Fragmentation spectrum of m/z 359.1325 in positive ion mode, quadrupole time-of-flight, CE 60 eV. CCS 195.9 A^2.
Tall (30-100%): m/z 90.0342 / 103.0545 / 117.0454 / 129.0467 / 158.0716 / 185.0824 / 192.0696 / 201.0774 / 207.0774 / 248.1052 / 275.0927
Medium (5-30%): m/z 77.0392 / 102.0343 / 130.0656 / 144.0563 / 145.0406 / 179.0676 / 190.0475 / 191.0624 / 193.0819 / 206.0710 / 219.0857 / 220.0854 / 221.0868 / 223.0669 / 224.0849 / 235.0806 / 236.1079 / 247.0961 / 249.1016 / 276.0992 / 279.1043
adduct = [M+H]+
formula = C18H16F2N4O2
smiles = COc1ccc(C(F)(F)C(=O)Nc2cccc(-c3n[nH]c(C)n3)c2)cc1
name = 2,2-difluoro-2-(4-methoxyphenyl)-N-[3-(5-methyl-1H-1,2,4-triazol-3-yl)phenyl]acetamide
